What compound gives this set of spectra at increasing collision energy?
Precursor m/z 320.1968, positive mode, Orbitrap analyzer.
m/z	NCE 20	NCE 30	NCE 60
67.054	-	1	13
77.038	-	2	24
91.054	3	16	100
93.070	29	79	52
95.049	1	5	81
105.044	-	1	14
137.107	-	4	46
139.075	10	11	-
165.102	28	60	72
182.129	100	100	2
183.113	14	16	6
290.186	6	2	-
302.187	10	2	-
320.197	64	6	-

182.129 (C9H16N3O+) dominates at low energy and 91.054 (C7H7+) at high energy.
{"adduct": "[M+H]+", "fragments": "302.187 C17H24N3O2+; 182.129 C9H16N3O+; 165.102 C9H13N2O+; 139.075 C8H11O2+; 137.107 C8H13N2+; 105.044 C6H5N2+; 95.049 C6H7O+; 93.070 C7H9+", "formula": "C17H25N3O3", "smiles": "CCc1n[nH]c(=O)c(CNC(=O)C2CC23CCOCC3)c1CC"}
